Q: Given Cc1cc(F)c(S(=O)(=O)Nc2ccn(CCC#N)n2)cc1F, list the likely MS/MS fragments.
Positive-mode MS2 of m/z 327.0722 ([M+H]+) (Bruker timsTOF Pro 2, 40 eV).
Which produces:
96.056: 100, 136.075: 70, 135.067: 39, 181.058: 26, 83.048: 21, 175.003: 20, 82.040: 19, 208.069: 17, 193.014: 12, 220.068: 10, 127.036: 10, 94.040: 5, 109.064: 5, 207.060: 5, 108.056: 5, 141.052: 4, 143.030: 4, 122.006: 4, 274.047: 3, 190.999: 3
